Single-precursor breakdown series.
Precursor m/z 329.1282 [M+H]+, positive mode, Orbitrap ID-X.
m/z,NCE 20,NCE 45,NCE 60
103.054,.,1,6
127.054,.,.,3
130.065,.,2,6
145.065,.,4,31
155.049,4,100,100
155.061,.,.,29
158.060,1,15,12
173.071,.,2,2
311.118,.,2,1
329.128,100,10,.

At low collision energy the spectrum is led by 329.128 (C21H17N2O2+); at high energy, 155.049 (C11H7O+) takes over.
What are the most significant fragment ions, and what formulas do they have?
158.060 C10H8NO+, 155.061 C10H7N2+, 155.049 C11H7O+
Which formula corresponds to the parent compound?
C21H16N2O2
Resolved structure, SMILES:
O=C(NCc1cncc(-c2ccco2)c1)c1cccc2ccccc12
